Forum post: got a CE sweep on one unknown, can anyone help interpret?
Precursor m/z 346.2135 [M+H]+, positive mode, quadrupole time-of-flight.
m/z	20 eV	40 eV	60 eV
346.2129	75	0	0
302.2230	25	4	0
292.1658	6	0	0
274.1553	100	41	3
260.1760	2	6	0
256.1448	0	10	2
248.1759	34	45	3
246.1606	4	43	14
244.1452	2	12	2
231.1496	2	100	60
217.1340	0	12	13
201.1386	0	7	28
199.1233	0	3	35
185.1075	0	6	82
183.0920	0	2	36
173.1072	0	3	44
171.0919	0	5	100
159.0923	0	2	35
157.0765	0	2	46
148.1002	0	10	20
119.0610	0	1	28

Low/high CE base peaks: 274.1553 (C15H20N3O2+) / 171.0919 (C11H11N2+).
Q: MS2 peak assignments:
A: 302.2230 C18H28N3O+, 274.1553 C15H20N3O2+, 256.1448 C15H18N3O+, 248.1759 C14H22N3O+, 246.1606 C14H20N3O+, 244.1452 C14H18N3O+, 231.1496 C14H19N2O+, 217.1340 C13H17N2O+
Q: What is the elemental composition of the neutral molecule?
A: C19H27N3O3
Q: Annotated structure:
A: O=C(OCC1CC1)N1CCC(c2nccc(C3CCOCC3)n2)CC1
